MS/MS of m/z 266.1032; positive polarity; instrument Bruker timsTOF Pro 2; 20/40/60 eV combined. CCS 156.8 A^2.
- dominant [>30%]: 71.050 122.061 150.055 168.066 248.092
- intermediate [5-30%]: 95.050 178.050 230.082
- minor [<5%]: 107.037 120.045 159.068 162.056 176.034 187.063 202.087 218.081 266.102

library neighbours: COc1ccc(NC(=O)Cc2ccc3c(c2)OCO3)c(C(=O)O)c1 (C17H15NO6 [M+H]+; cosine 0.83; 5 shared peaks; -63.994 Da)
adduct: [M+H]+
neutral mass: 265.0950
candidate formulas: C14H11N5O (-1.6 ppm), C6H13ClFN9 (-2.7 ppm), C13H15NO5 (+3.4 ppm), C11H12FN5O2 (-6.0 ppm), C13H16ClN3O (-8.5 ppm); 18 CHNOPSFCl formulas within 10 ppm
formula: C13H15NO5
fragments: 248.092 C13H14NO4+; 150.055 C8H8NO2+; 71.050 C4H7O+
name: 5-methoxy-2-[(2S)-oxolane-2-amido]benzoic acid
smiles: COc1ccc(NC(=O)C2CCCO2)c(C(=O)O)c1
